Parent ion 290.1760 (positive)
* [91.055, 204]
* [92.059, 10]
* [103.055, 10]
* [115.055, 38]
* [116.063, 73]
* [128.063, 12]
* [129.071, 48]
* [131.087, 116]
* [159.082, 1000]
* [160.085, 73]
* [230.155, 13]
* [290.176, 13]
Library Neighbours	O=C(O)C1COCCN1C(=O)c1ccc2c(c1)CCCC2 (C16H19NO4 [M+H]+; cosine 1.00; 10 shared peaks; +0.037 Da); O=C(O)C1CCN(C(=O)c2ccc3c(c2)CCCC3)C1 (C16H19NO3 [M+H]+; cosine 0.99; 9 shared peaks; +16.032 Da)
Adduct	[M+H]+
Formula	C17H23NO3
Fragments	159.082 C11H11O+, 131.087 C10H11+, 91.055 C7H7+
Smiles	COC(=O)C(NC(=O)c1ccc2c(c1)CCCC2)C(C)C
Instrument	Bruker timsTOF Pro 2
Collision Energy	20/40/60 eV combined
Ccs	171.4
